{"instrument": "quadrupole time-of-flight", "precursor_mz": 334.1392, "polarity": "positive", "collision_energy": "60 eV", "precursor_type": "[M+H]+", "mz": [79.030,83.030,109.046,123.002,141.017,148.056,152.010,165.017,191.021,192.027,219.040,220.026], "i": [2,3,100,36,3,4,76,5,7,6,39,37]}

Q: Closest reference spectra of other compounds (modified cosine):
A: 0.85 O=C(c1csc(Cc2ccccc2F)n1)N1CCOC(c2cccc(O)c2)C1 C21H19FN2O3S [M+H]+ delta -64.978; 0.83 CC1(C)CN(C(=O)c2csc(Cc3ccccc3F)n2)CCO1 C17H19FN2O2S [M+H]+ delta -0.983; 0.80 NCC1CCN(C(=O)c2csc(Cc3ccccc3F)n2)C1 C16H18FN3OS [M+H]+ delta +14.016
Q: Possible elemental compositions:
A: C17H20FN3OS (+2.4 ppm), C9H25ClN5O4P (-4.0 ppm), C14H24NO6P (-6.6 ppm); 53 CHNOPSFCl formulas within 10 ppm
Q: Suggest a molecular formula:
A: C17H20FN3OS
Q: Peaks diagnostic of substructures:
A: 109.046 = fluorobenzyl
Q: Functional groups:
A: amide; secondary amine; benzene ring; piperazine; thiazole; aryl fluoride
Q: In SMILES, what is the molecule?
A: c1ccc(Cc2nc(C(=O)N3CCNC(C)(C)C3)cs2)cc1F
Q: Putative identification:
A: 1-{2-[(3-fluorophenyl)methyl]-1,3-thiazole-4-carbonyl}-3,3-dimethylpiperazine
